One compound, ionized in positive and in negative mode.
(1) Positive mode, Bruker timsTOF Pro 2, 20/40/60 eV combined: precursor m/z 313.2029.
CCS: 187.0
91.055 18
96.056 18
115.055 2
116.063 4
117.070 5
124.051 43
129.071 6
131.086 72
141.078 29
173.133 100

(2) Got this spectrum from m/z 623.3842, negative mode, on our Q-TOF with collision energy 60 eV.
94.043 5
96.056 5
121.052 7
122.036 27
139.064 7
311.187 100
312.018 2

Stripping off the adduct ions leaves 312.1956 from 313.2029 as [M+H]+, 312.1957 from 623.3842 as [2M-H]-.
formula	C18H24N4O
fragments	from the [M+H]+ precursor, 173.133 C13H17+; 141.078 C5H9N4O+; 131.086 C10H11+; 124.051 C5H6N3O+; 96.056 C4H6N3+
smiles	CC(C)c1ccc2c(c1)C(NC(=O)CCc1nnc[nH]1)CCC2
